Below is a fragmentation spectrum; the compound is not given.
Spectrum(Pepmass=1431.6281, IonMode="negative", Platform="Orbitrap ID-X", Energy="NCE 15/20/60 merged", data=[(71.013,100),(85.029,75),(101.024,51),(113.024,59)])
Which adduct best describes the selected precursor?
[M+HCOO]-
Monoisotopic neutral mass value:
1386.6303
Which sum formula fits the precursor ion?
C64H103O35-
Assigned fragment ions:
113.024 C5H5O3-, 85.029 C4H5O2-, 71.013 C3H3O2-
m/z 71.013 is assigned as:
C3H3O2-
What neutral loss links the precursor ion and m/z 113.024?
C59H98O32
Key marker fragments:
113.024 = hexuronic-acid or hexose ring fragment
Molecular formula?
C63H102O33
RDB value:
13
List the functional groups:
ester; alcohol; glycoside
Enter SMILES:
C1(CO)OC(OC2C(CO)OC(OC3C(O)CC4(C)C(C(O)CC5(C)C4CC=C4C6CC(C)(C)CCC6(C(=O)OC6OCC(O)C(O)C6OC6OC(C)C(OC7OCC(O)C(OC8OCC(O)(CO)C8O)C7O)C(O)C6O)C(O)CC45C)C3(C)CO)C(O)C2O)C(O)C(O)C1O
